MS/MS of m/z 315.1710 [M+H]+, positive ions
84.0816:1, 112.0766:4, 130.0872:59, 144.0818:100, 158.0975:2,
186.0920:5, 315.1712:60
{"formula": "C18H22N2O3", "smiles": "Cn1cc(CCC(=O)N2CCCC(C(=O)O)C2)c2ccccc21", "instrument": "Bruker timsTOF Pro 2", "collision_energy": "20 eV", "ccs": "172.9"}
